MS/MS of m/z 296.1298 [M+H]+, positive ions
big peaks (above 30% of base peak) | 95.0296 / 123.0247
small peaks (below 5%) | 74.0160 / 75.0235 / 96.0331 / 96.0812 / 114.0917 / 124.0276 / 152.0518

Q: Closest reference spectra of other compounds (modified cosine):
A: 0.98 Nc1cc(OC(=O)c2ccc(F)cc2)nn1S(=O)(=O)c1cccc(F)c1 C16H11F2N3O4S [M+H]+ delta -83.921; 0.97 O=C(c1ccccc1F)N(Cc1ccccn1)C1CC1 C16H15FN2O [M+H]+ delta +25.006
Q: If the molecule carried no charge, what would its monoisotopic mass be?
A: 295.1220
Q: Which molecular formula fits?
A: C15H18FNO4
Q: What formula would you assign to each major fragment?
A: 123.0247 C7H4FO+, 114.0917 C6H12NO+, 95.0296 C6H4F+
Q: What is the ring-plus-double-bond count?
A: 7
Q: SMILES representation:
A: C1CCOC1CN(CCC(=O)O)C(=O)c1cccc(F)c1
Q: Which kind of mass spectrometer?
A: Bruker timsTOF Pro 2
Q: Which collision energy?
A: 40 eV
Q: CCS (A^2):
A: 163.0
